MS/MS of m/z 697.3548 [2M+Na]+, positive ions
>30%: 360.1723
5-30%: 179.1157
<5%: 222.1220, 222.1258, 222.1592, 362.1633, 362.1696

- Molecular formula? C17H27N3O2S
- Structural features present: amide; urea; piperidine; thiophene
- Connectivity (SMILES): CCNC(=O)C1CCCN(C(=O)NC(C)c2cc(C)sc2C)C1
- MS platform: Bruker timsTOF Pro 2
- Collision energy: 60 eV
- Collision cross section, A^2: 267.0
